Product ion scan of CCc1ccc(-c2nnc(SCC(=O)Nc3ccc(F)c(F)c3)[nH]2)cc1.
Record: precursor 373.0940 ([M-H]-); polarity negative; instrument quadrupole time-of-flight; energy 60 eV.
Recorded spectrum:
84.987 [18]
113.021 [28]
128.032 [50]
130.067 [16]
153.027 [60]
157.064 [12]
167.018 [22]
172.089 [100]
179.992 [12]
204.060 [59]
216.060 [15]
284.089 [26]
CCS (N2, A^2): 190.5
